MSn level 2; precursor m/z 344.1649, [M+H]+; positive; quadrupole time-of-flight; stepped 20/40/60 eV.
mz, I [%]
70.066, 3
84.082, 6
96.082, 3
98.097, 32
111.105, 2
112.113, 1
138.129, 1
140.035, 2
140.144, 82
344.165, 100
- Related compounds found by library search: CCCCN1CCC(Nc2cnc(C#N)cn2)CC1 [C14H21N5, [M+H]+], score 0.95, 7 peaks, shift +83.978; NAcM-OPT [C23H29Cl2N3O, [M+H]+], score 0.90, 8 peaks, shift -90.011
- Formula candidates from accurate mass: C12H26FN3O5S (-0.3 ppm), C14H23FN5O2P (+0.8 ppm), C15H25N3O4S (+3.0 ppm), C13H27FNO6P (+4.7 ppm); 50 CHNOPSFCl formulas within 10 ppm
- What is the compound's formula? C15H25N3O4S
- formula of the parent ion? C15H26N3O4S+
- Major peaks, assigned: 140.144 C9H18N+; 98.097 C6H12N+; 84.082 C5H10N+
- What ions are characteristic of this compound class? 84.082 = tetrahydropyridinium (piperidine type)
- Notes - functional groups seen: carboxylic acid; tertiary amine; sulfonamide; piperidine
- Output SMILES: CCCCN1CCC(NS(=O)(=O)c2cc(C(=O)O)n(C)c2)CC1
